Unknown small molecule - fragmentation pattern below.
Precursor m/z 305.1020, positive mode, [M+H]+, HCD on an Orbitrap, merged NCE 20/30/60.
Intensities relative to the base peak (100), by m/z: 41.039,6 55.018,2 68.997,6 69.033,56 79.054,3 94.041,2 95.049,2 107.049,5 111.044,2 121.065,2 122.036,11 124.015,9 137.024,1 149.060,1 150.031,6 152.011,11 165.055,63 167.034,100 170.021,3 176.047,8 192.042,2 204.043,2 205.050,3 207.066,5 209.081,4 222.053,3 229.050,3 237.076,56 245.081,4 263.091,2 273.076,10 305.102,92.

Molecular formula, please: C16H16O6. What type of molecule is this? Benzofurans. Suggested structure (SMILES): C12(Oc3cc(OC)cc(O)c3C1=O)C(OC)=CC(=O)CC2C.
